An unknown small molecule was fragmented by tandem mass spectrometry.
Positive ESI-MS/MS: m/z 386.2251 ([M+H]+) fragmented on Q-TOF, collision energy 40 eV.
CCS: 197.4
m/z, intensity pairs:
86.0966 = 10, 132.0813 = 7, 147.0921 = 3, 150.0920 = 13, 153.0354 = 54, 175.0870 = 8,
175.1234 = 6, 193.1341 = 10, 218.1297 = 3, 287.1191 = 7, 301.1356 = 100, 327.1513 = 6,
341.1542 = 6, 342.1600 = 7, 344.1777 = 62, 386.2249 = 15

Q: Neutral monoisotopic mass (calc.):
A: 385.2166
Q: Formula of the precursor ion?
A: C22H29FN3O2+
Q: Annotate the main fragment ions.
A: 344.1777 C19H23FN3O2+, 301.1356 C17H18FN2O2+, 175.0870 C10H11N2O+, 153.0354 C8H6FO2+, 86.0966 C5H12N+
Q: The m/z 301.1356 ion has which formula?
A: C17H18FN2O2+
Q: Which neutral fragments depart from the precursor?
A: C3H6 (propene) to 344.1777
Q: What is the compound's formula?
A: C22H28FN3O2
Q: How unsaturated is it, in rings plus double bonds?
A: 10
Q: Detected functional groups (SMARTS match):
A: amide, methoxy, tertiary amine, aniline nitrogen, benzene ring, piperazine, aryl fluoride
Q: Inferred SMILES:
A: c1(C(=O)Nc2cc(C)cc(N3CCN(C(C)C)CC3)c2)ccc(OC)cc1F
